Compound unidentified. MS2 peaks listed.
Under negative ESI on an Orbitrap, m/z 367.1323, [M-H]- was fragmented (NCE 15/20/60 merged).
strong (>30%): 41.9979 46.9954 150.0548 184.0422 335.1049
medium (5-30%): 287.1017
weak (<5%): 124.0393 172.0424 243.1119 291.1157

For [M-H]- the neutral molecule weighs 367.1323 + 1.0073 = 368.1396.
For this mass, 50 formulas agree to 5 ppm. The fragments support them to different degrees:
C11H25N6O4PS 0.0 ppm, 100%
C12H25ClN6O3S -0.4 ppm, 100%
C10H21FN8O4S +1.4 ppm, 100%
C17H24N2O5S -2.8 ppm, 100%
Tie-break: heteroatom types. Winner C17H24N2O5S (-2.8 ppm, RDBE 7); runner-up C11H25N6O4PS needs more element kinds.
Candidate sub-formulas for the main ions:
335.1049 C16H19N2O4S-, loss of methanol (CH4O)
184.0422 C8H10NO2S-, loss of C9H13NO3
150.0548 C8H8NO2-, loss of C9H15NO3S
46.9954 CH3S-, loss of C16H20N2O5
41.9979 CNO-, loss of C16H23NO4S; cyanate
Structure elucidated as COC(=O)C(CCSC)NC(=O)CCNC(=O)c1cccc(OC)c1; its formula is C17H24N2O5S.
